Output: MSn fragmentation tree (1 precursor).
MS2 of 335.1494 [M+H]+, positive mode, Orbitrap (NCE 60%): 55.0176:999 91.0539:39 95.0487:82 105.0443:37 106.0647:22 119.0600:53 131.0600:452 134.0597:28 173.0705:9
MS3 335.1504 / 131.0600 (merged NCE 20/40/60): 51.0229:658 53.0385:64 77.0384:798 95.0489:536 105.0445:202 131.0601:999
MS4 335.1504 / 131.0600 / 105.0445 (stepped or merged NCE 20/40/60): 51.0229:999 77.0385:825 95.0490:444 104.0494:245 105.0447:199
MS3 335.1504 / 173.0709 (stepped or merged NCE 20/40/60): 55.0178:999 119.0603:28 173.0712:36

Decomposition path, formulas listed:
C19H19N4O2+, minus C11H12N2O2 gives C8H7N2+, minus C2H2 gives C6H5N2+
C19H19N4O2+, minus C9H10N2O gives C10H9N2O+
formula: C19H18N4O2
smiles: Cc1ccccc1NC(=O)N1CC(c2nc(-c3ccccc3)no2)C1
